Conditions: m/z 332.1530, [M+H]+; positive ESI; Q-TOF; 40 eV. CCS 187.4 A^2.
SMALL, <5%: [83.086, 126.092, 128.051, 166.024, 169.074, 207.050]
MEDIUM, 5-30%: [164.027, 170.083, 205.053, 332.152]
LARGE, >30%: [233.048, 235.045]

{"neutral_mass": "331.1451", "precursor_ion": "C18H23ClN3O+", "fragments": "233.048 C12H10ClN2O+, 205.053 C11H10ClN2+, 170.083 C11H10N2+, 126.092 C7H12NO+, 83.086 C6H11+", "formula": "C18H22ClN3O", "rdbe": "9", "groups": "amide, benzene ring, piperidine, pyrazole, aryl chloride", "smiles": "Cc1nn(-c2ccc(C(=O)N3CCC(C)CC3)cc2)c(C)c1Cl"}
